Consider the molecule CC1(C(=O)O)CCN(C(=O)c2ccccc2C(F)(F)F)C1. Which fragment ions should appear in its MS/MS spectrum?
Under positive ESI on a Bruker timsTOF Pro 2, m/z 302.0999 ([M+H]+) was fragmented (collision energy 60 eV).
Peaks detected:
173.022 112 C8H4F3O+
145.027 999 C7H4F3+
130.030 161
127.036 27
125.021 38
102.034 90 C7H4N+
95.030 82
75.023 21 C6H3+
Collision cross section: 157.6
